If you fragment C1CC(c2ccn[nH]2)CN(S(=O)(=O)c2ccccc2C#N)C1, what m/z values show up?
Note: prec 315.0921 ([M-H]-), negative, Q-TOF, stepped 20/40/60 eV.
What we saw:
high [over 30%] | 102.035, 117.046, 165.997, 182.072, 251.131, 315.093
mid [5 to 30%] | 121.077, 181.008
Ion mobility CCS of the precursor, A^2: 165.4
